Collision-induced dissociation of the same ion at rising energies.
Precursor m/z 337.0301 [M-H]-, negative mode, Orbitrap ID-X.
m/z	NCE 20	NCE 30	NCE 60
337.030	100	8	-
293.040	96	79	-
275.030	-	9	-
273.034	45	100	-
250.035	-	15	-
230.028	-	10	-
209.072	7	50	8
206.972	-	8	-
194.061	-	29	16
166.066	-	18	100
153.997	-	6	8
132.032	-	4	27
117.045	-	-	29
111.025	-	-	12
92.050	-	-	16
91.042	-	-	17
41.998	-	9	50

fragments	293.040 C13H10FN2O3S-, 273.034 C13H9N2O3S-, 250.035 C12H9FNO2S-, 117.045 C7H5N2-, 111.025 C6H4FO-, 92.050 C6H6N-, 91.042 C6H5N-, 41.998 CNO-
formula	C14H11FN2O5S
smiles	NC(=O)c1ccccc1NS(=O)(=O)c1ccc(C(=O)O)cc1F
